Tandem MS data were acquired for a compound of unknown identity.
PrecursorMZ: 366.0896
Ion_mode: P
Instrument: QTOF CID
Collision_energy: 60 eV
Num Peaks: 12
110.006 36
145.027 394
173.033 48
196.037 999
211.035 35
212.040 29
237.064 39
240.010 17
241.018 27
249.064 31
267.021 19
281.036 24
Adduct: [M+H]+
Formula: C17H14F3N3OS
Smiles: Cc1nn(-c2cccc(C(F)(F)F)c2)c2sc(C(=O)NC3CC3)cc12
